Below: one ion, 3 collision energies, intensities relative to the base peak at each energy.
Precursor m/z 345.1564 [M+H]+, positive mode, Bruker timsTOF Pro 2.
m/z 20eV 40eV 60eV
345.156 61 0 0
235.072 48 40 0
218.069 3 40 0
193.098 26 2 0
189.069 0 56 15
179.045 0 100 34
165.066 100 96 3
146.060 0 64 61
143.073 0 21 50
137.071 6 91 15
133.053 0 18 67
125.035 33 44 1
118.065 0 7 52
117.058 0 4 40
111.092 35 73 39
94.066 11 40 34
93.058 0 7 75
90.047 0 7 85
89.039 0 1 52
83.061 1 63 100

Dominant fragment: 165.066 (C8H9N2O2+) at low energy, 83.061 (C4H7N2+) at high energy.
Q: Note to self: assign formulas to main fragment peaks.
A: 193.098 C10H13N2O2+, 179.045 C8H7N2O3+, 165.066 C8H9N2O2+, 146.060 C9H8NO+, 143.073 C10H9N+, 137.071 C7H9N2O+, 125.035 C5H5N2O2+, 118.065 C8H8N+
Q: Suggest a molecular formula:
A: C17H20N4O4
Q: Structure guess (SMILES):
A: C1CCC(c2noc(CCC(=O)Nc3cc([N+](=O)[O-])ccc3C)n2)C1
